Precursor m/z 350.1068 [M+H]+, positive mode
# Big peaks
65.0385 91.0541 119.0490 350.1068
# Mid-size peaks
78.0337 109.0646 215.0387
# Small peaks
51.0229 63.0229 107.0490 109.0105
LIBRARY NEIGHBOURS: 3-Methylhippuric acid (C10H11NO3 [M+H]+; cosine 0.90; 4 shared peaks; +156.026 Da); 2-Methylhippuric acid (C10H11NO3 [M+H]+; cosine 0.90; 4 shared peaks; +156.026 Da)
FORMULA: C18H15N5OS
SMILES: Cc1ccccc1C(=O)NCc1nnc2ccc(-c3ccsc3)nn12
INSTRUMENT: Orbitrap ID-X, MSn scans merged into one pseudo-MS2
COLLISION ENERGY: merged NCE 20/30/40/60
